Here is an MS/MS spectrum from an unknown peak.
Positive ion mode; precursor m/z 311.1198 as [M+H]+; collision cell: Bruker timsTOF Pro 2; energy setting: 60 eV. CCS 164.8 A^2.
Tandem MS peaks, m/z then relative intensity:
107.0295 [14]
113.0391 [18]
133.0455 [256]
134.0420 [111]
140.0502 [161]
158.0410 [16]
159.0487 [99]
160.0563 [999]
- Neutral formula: C18H15FN2O2
- Deduced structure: O=C1C2CC=CCC2C(=O)N1Cc1cc(F)cc2cccnc12
- Chemical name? 2-[(6-fluoroquinolin-8-yl)methyl]-2,3,3a,4,7,7a-hexahydro-1H-isoindole-1,3-dione
